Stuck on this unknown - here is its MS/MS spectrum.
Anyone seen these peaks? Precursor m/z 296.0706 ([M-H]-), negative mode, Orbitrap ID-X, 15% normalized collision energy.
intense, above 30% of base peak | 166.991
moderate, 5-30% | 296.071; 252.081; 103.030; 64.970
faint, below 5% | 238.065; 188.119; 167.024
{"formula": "C12H15N3O4S", "smiles": "CC(C)CN(CC(=O)O)S(=O)(=O)c1cncc(C#N)c1"}
